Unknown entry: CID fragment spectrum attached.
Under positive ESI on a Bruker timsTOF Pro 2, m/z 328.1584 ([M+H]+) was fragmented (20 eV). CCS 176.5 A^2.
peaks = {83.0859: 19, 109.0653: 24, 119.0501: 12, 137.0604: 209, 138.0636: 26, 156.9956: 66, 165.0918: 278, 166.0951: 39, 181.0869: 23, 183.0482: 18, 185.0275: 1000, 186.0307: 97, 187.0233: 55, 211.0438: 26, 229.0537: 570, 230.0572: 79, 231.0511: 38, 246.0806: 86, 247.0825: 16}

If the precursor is [M+H]+, then M = 328.1584 - 1.0073 = 327.1511 Da.
10 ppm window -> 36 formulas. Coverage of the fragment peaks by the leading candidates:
C15H23FN3O2P -0.2 ppm, 87%
C16H23ClFN3O -0.7 ppm, 85%
C14H19F2N5O2 +1.4 ppm, 87%
C13H26FNO5S -1.4 ppm, 84%
C16H25NO4S +2.1 ppm, 87%
Peak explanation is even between C16H25NO4S and C14H19F2N5O2. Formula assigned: C16H25NO4S (+2.1 ppm, RDBE 5).
Fragments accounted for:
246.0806 C10H16NO4S+, loss of C6H10
229.0537 C10H13O4S+, loss of C6H13N
185.0275 C8H9O3S+, loss of C8H17NO
165.0918 C10H13O2+, loss of C6H13NO2S
137.0604 C8H9O2+, loss of C8H17NO2S
This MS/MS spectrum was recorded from CCOc1ccc(OCC)c(S(=O)(=O)NC2CCCCC2)c1, which has the formula C16H25NO4S.
